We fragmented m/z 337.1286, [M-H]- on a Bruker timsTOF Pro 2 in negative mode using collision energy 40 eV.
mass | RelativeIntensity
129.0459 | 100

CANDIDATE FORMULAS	C16H17F3N4O (+1.3 ppm), C19H16F2N4 (+4.7 ppm), C21H22O2S (+5.4 ppm); 60 CHNOPSFCl formulas within 10 ppm
FORMULA	C16H17F3N4O
PRECURSOR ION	C16H16F3N4O-
FRAGMENTS	129.0459 C8H5N2-
SMILES	O=C(NC1CCCN(CC(F)(F)F)C1)c1ccnc2ccncc12
NAME	N-[1-(2,2,2-trifluoroethyl)piperidin-3-yl]-1,6-naphthyridine-4-carboxamide
